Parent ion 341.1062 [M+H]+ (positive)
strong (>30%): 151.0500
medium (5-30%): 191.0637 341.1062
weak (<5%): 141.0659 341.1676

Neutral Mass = 340.0994
Candidate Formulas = C13H21FO7S (-0.8 ppm), C9H17F5N4O2S (-0.9 ppm), C17H16N4O2S (-1.4 ppm), C10H19ClFN6O2P (+2.8 ppm), C11H18ClF5N2O2 (+3.6 ppm); 43 CHNOPSFCl formulas within 5 ppm
Formula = C17H16N4O2S
Fragments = 191.0637 C10H11N2S+, 151.0500 C7H7N2O2+
Smiles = Cc1cc(=O)n(CC(=O)Nc2ccccc2-c2csc(C)n2)cn1
Instrument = Orbitrap ID-X
Collision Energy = NCE 15
